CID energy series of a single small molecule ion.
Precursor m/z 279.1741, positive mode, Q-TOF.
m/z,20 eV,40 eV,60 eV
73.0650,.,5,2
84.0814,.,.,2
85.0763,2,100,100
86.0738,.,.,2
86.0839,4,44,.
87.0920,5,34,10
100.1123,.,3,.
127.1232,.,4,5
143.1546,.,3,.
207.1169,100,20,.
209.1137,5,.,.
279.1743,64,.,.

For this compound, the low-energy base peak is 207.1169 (C8H19N2O2S+) and the high-energy base peak is 85.0763 (C4H9N2+).
- What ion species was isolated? [M+H]+
- Formula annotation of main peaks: 207.1169 C8H19N2O2S+, 87.0920 C4H11N2+, 86.0839 C4H10N2+, 85.0763 C4H9N2+
- Elemental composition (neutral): C12H26N2O3S
- Proposed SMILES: CCCCS(=O)(=O)N1CCN(C(C)(C)CO)CC1
- Name: 2-[4-(butane-1-sulfonyl)piperazin-1-yl]-2-methylpropan-1-ol
